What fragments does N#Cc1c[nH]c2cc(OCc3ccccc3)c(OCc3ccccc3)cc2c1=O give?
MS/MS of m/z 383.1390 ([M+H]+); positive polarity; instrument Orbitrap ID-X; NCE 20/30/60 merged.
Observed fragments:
strong (>30%): 91.0540
medium (5-30%): 166.0778 181.1012 291.0766 383.1389
weak (<5%): 65.0383 165.0700 203.0451 292.0842
